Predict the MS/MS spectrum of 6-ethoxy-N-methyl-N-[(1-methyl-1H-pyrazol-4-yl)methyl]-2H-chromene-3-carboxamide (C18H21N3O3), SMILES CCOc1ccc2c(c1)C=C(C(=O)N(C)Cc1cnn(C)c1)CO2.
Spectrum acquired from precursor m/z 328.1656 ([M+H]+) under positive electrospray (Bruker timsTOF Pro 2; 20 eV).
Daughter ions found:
strong (>30%) | 95.061 [C5H7N2+],203.071 [C12H11O3+]
medium (5-30%) | 124.087 [C6H10N3+],232.097 [C13H14NO3+],285.124,328.166 [C18H22N3O3+]
weak (<5%) | 177.057
